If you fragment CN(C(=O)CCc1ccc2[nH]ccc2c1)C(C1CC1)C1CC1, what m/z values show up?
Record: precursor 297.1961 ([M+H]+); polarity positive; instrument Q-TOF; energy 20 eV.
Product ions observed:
peak_mz | Int. | annotation
93.0704 | 6 | C7H9+
95.0860 | 100 | C7H11+
126.1283 | 43 | C8H16N+
130.0659 | 26 | C9H8N+
172.0763 | 22 | C11H10NO+
203.1183 | 3 | C12H15N2O+
224.1437 | 3 | 
297.1972 | 28 | C19H25N2O+
CCS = 174.1
